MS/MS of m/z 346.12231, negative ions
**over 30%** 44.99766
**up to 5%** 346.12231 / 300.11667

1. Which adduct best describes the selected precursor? [M+HCOO]-
2. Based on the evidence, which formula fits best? C16H19N3OS
3. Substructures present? urea; pyridine; thiophene
4. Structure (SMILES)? O=C(NCc1ccnc(-c2ccsc2)c1)NC1CCCC1
5. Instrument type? Orbitrap ID-X
6. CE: NCE 15%
